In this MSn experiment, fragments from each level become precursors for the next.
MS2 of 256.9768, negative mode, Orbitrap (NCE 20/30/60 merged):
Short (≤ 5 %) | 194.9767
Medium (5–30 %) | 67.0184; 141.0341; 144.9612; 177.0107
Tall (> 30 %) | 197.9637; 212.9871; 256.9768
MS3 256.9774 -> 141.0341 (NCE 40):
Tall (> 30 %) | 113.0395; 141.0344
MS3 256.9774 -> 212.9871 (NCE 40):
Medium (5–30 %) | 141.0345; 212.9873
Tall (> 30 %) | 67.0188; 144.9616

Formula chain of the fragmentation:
C11H7Cl2O3- -(CH2Cl2O2)-> C10H5O-
C11H7Cl2O3- -(CO2)-> C10H7Cl2O-
Question: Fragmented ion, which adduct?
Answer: [M-H]-
Question: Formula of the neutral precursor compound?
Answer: C11H8Cl2O3
Question: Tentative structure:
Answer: O=C(O)C1CC1C(=O)c1ccc(Cl)c(Cl)c1
